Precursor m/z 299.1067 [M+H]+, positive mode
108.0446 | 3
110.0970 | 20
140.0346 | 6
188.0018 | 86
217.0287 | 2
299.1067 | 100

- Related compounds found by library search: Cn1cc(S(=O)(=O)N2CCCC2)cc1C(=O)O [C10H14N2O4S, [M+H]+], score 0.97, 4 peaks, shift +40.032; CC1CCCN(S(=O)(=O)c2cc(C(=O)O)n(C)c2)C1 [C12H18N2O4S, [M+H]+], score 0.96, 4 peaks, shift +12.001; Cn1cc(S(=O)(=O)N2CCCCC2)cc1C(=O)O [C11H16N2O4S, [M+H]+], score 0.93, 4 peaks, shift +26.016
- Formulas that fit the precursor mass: C13H15F5O2 (+0.7 ppm), C13H18N2O4S (+2.3 ppm), C14H19O5P (+8.1 ppm); 44 CHNOPSFCl formulas within 10 ppm
- What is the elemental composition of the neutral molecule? C13H18N2O4S
- Annotated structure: Cn1cc(S(=O)(=O)N2CC3CCCC3C2)cc1C(=O)O
- Any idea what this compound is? 1-methyl-4-{octahydrocyclopenta[c]pyrrole-2-sulfonyl}-1H-pyrrole-2-carboxylic acid
- Instrument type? Bruker timsTOF Pro 2
- Collision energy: 20 eV
- Collision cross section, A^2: 166.1
